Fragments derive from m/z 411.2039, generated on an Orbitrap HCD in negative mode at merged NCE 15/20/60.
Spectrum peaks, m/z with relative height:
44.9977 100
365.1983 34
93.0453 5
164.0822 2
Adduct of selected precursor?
[M+HCOO]-
What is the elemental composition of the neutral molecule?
C21H26N4O2
Interpreted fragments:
365.1983 C21H25N4O2-, 93.0453 C5H5N2-
Rings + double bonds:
11
Annotated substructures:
amide; benzene ring; pyridine; piperidine
Assigned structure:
CCNC(=O)c1ccc(NCc2cccc(C(=O)N3CCCCC3)c2)nc1
